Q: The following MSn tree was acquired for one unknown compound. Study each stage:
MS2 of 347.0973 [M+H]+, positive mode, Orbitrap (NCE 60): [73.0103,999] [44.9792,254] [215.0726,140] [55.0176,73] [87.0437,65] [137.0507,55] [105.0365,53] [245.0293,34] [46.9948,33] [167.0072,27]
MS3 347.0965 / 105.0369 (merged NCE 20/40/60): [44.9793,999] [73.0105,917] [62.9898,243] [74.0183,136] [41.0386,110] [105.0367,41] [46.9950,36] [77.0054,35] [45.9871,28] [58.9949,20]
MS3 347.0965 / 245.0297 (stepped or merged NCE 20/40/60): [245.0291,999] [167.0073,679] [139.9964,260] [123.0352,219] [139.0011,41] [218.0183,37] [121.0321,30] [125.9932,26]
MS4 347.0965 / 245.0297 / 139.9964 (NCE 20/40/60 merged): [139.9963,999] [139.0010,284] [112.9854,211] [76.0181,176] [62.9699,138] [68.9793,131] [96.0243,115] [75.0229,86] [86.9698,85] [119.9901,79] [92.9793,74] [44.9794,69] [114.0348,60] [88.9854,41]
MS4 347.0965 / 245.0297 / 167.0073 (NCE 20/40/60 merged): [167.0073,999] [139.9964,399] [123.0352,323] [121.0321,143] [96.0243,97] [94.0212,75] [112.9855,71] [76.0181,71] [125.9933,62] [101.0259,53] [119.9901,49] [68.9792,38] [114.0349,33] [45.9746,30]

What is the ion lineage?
C16H16FN4O2S+, minus C12H7FN4O gives C4H9OS+
C16H16FN4O2S+, minus C5H10O2 gives C11H6FN4S+
{"formula": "C16H15FN4O2S", "smiles": "CCC(Sc1ccc2nnc(-c3cccc(F)c3)n2n1)C(=O)OC"}
